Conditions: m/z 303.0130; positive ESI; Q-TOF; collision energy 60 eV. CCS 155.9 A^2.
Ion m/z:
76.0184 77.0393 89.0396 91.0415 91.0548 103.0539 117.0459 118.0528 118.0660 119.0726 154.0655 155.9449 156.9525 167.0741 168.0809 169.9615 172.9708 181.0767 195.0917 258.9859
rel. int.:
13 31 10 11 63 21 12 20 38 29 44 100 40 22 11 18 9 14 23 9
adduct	[M+H-CH3OH]+
formula	C15H15BrN2O2
smiles	COC(C(=O)N(C)c1ccc(Br)cn1)c1ccccc1
name	(2R)-N-(5-bromopyridin-2-yl)-2-methoxy-N-methyl-2-phenylacetamide
